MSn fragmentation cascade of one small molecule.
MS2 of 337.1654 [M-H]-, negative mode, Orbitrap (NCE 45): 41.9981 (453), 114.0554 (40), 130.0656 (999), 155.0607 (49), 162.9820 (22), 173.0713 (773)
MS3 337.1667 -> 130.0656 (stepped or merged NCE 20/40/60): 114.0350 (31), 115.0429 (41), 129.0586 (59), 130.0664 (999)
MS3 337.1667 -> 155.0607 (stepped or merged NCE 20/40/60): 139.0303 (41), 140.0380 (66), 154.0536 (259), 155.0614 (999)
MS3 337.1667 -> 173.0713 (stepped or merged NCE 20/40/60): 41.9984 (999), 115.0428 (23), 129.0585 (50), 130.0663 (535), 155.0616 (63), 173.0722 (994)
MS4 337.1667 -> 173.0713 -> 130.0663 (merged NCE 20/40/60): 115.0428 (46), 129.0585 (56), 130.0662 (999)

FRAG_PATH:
C19H21N4O2- -(C10H13N3O2)-> C9H8N-
C19H21N4O2- -(C9H14N2O2)-> C10H7N2-
C19H21N4O2- -(C9H12N2O)-> C10H9N2O- -(CHNO)-> C9H8N-
Molecular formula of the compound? C19H22N4O2. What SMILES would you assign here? Cc1ccc2[nH]c(C(=O)NC3CCCc4c3cnn4CCO)cc2c1.
